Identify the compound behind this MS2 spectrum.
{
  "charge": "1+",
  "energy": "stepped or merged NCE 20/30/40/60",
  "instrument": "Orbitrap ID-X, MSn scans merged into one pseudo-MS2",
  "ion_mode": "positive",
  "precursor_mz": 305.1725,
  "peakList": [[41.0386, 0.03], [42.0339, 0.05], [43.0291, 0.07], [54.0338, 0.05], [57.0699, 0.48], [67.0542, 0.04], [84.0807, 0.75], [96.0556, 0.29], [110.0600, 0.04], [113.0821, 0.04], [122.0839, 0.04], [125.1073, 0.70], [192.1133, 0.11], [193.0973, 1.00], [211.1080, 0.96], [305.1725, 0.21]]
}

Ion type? [M+H]+
Precursor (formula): C14H21N6O2+
Which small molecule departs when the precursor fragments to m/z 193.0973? C4H8N4
Formula: C14H20N6O2
In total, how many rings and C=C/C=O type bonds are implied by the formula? 8
Predicted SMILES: Cc1nc(C(C)(C)C)[nH]c(=O)c1C(=O)NC(C)c1ncn[nH]1
